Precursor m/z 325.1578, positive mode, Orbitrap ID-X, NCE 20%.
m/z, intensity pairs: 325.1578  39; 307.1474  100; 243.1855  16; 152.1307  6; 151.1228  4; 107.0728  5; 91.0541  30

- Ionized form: [M+H]+
- Provide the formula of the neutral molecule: C16H24N2O3S
- Anyone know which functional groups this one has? alcohol, tertiary amine, sulfonamide, benzene ring, piperazine
- Tentative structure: O=S(=O)(Cc1ccccc1)N1CCN(CC(O)C2CC2)CC1
